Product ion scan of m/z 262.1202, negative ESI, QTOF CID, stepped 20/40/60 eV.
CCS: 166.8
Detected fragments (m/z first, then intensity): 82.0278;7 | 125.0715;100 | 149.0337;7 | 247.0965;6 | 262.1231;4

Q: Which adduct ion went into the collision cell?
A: [M-H]-
Q: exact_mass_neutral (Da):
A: 263.1270
Q: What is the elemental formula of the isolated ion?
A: C13H16N3O3-
Q: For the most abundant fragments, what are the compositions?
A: 247.0965 C12H13N3O3-, 125.0715 C6H9N2O-
Q: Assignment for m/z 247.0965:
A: C12H13N3O3-
Q: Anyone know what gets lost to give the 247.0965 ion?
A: CH3
Q: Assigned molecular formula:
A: C13H17N3O3
Q: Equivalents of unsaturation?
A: 7
Q: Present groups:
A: lactam, urea, furan
Q: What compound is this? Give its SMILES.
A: O=C(NCCc1ccco1)N1CC(=O)N(C2CC2)C1
